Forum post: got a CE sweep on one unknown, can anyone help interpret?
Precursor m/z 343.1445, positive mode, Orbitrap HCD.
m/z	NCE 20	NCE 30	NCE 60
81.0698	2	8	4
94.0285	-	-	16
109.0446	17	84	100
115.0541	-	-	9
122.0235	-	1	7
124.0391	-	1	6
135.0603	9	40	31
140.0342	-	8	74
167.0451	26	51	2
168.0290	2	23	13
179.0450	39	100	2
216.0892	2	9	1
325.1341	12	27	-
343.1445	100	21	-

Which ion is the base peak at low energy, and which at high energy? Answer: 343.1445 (C19H20FN2O3+) and 109.0446 (C7H6F+), respectively.
Adduct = [M+H]+
Formula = C19H19FN2O3
Smiles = O=C(O)c1cccc(C(=O)N2CCCCC2Cc2ccc(F)cc2)n1
